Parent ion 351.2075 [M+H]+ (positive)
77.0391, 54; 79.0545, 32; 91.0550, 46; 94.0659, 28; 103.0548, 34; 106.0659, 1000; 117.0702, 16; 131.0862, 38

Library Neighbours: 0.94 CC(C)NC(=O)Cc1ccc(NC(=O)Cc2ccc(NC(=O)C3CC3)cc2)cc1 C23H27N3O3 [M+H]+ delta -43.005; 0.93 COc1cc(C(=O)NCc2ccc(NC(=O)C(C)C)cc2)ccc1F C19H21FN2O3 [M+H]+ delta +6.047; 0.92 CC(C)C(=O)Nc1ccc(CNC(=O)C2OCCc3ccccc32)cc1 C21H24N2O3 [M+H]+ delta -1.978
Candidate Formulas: C17H29F3N2S (-0.4 ppm), C22H26N2O2 (+2.3 ppm), C12H27FN8OS (-3.0 ppm), C17H27ClN6 (+4.7 ppm); 33 CHNOPSFCl formulas within 10 ppm
Formula: C22H26N2O2
Precursor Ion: C22H27N2O2+
Fragments: 106.0659 C7H8N+, 91.0550 C7H7+, 77.0391 C6H5+
Diagnostic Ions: 91.0550 = benzyl/tropylium, 77.0391 = phenyl
Groups: amide; benzene ring
Smiles: CC(C)C(=O)Nc1ccc(CNC(=O)C2(c3ccccc3)CCC2)cc1
Name: N-{[4-(2-methylpropanamido)phenyl]methyl}-1-phenylcyclobutane-1-carboxamide
Instrument: Bruker timsTOF Pro 2
Collision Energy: 60 eV
Ccs: 197.2
